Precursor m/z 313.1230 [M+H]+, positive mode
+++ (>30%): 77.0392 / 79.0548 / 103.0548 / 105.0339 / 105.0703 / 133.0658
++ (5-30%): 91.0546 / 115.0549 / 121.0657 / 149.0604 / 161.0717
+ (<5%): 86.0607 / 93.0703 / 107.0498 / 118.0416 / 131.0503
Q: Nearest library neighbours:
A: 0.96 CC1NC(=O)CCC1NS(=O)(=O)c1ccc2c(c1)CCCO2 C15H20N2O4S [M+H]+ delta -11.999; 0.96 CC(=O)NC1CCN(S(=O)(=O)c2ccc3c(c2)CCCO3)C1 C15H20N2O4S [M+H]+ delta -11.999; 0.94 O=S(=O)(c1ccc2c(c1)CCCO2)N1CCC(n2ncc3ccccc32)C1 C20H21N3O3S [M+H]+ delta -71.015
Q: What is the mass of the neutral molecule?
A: 312.1144
Q: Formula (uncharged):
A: C14H20N2O4S
Q: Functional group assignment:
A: primary amine; sulfonamide; benzene ring; morpholine
Q: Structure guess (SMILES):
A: NCC1CN(S(=O)(=O)c2ccc3c(c2)CCCO3)CCO1
Q: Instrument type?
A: Bruker timsTOF Pro 2
Q: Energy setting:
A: 60 eV
Q: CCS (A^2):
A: 173.7
